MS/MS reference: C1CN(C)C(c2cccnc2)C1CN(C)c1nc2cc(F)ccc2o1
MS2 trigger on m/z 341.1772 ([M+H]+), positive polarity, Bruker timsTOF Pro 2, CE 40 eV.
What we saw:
No.	Mass	I(rel) [%]
1	80.049	6
2	83.073	3
3	84.081	10
4	96.082	16
5	100.076	14
6	117.058	4
7	130.066	11
8	132.081	13
9	138.036	14
10	144.081	6
11	161.108	5
12	169.044	43
13	171.151	19
14	173.108	7
15	175.123	8
16	179.062	100
CCS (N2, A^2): 179.3
